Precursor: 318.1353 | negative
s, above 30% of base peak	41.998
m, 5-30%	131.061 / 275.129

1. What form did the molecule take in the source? [M-H]-
2. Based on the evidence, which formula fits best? C18H17N5O
3. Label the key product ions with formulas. 275.129 C17H15N4-; 41.998 CNO-
4. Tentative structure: Cc1nc2ccccc2n1Cc1nc2ccccc2n1CC(N)=O
5. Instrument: Orbitrap ID-X
6. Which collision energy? NCE 30
